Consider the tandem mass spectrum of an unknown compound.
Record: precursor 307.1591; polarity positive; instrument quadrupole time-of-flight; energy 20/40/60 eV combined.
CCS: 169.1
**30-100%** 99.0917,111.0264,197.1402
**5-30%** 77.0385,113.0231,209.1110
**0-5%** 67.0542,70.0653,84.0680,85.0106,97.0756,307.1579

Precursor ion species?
[M+H]+
Determine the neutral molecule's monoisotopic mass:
306.1514
Note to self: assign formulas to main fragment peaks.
209.1110 C11H17N2S+; 197.1402 C9H17N4O+; 111.0264 C6H7S+; 99.0917 C5H11N2+; 67.0542 C5H7+
Give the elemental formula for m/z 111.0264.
C6H7S+
The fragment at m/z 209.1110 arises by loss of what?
C4H6N2O
Formula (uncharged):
C15H22N4OS
Groups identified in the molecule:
tertiary amine, piperazine, thiophene
SMILES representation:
CCc1nnc(CN2CCN(C(C)c3ccsc3)CC2)o1
